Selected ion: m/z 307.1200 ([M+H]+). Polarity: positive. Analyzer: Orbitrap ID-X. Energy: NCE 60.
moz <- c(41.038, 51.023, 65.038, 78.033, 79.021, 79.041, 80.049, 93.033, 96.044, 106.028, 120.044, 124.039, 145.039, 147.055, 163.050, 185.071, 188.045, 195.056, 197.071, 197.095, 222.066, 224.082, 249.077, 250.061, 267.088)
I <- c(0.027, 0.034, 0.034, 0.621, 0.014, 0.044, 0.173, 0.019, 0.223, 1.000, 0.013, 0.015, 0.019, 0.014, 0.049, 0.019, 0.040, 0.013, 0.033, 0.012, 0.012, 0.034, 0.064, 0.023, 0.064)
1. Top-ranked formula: C17H14N4O2
2. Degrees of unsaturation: 13
3. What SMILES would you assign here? O=C(Nc1ccc2ncn(C3CC3)c(=O)c2c1)c1cccnc1
